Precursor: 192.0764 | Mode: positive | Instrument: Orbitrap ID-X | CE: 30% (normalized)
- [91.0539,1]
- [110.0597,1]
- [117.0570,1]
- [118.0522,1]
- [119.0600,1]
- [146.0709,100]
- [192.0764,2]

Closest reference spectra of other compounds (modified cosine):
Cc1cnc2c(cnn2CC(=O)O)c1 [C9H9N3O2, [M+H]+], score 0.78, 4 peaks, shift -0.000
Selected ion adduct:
[M+H]+
Which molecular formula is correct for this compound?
C9H9N3O2
Structure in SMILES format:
Cc1nn(CC(=O)O)c2ncccc12
